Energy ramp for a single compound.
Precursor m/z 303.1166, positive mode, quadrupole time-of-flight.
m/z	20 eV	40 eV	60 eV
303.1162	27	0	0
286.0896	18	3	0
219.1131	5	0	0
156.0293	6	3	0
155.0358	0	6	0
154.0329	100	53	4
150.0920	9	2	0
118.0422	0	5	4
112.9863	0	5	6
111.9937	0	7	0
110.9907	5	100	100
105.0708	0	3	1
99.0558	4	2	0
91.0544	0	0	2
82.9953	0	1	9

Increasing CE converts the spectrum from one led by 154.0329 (C7H8NOS+) to one led by 110.9907 (C5H3OS+).
Note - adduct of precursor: [M+H]+. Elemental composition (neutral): C16H18N2O2S. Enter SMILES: COc1ccccc1C1CN(C(=O)c2cccs2)CCN1.
